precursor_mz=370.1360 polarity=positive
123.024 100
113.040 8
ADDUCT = [M+H]+
FORMULA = C20H17F2N3O2
RDBE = 13
GROUPS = amide; benzene ring; piperidine; aryl fluoride
NAME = (R)-ADX-47273
SMILES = O=C(c1ccc(F)cc1)N1CCCC(c2nc(-c3ccc(F)cc3)no2)C1
INSTRUMENT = Orbitrap ID-X
COLLISION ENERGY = NCE 60%
